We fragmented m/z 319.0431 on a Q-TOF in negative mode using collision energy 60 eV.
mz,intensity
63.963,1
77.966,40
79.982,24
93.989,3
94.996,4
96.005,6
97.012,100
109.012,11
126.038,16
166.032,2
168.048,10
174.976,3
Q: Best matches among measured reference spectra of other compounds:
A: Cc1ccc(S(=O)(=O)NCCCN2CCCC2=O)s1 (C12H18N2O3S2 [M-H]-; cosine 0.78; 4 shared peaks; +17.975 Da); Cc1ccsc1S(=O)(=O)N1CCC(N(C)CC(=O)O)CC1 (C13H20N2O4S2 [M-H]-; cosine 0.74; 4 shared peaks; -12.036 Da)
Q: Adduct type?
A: [M-H]-
Q: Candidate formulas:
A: C11H16N2O5S2 (+1.0 ppm), C9H21O6PS2 (-4.2 ppm), C7H18ClN4O4PS (+9.0 ppm), C11H23Cl2O2PS (-9.3 ppm); 94 CHNOPSFCl formulas within 10 ppm
Q: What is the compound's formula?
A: C11H16N2O5S2
Q: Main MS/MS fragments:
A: 168.048 C8H10NOS-; 126.038 C6H8NS-; 109.012 C6H5S-; 97.012 C5H5S-; 96.005 C5H4S-; 94.996 C5H3S-; 79.982 H2NO2S-; 77.966 NO2S-
Q: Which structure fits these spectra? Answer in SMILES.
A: CC(=O)NCCc1ccc(S(=O)(=O)NC(C)C(=O)O)s1
